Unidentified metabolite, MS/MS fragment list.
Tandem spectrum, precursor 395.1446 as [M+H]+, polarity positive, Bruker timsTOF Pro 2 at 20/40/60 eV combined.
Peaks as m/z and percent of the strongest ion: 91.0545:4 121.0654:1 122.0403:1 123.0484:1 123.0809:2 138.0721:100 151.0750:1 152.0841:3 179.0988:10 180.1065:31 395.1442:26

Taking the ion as [M+H]+, the neutral mass is 395.1446 - 1.0073 = 394.1373 Da.
Against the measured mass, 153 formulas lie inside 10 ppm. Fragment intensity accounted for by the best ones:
C20H19FN6S -0.7 ppm, 100%
C14H18F4N6O3 -0.8 ppm, 100%
C20H27O4PS +1.4 ppm, 100%
C17H17F3N6O2 +2.1 ppm, 100%
C19H23FN2O4S +2.7 ppm, 100%
Tie-break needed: C19H23FN2O4S = C20H19FN6S on fragment coverage. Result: C19H23FN2O4S (+2.7 ppm, RDBE 9).
Assign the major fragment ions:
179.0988 C10H12FN2+, loss of C9H12O4S
138.0721 C8H9FN+, loss of C11H15NO4S
91.0545 C7H7+, loss of C12H17FN2O4S
Fragment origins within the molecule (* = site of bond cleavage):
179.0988 *N1CCN(c2ccc(F)cc2)CC1
We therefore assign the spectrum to c1cc(F)ccc1N1CCN(S(=O)(=O)c2cc(OC)c(C)cc2OC)CC1, a compound of formula C19H23FN2O4S.
